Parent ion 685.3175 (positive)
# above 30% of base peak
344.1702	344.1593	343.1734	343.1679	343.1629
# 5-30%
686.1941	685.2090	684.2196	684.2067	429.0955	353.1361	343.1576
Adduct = [2M+H]+
Formula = C17H21F3N2O2
Fragments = 343.1629 C17H22F3N2O2+
Instrument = Bruker timsTOF Pro 2
Collision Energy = 20 eV
Ccs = 239.4
